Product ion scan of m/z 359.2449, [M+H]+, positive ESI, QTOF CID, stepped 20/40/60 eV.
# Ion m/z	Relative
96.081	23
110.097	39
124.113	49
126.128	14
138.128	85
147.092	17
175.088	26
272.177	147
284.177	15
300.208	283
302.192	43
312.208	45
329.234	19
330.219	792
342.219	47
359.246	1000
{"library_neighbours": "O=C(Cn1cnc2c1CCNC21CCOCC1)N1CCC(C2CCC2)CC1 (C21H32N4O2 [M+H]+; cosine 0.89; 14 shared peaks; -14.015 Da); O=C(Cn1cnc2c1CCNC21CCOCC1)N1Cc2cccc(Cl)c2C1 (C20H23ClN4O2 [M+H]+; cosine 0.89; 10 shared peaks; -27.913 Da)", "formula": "C20H30N4O2", "smiles": "O=C(Cn1cnc2c1CCNC21CCOCC1)N1CCC2(CCC2)CC1"}
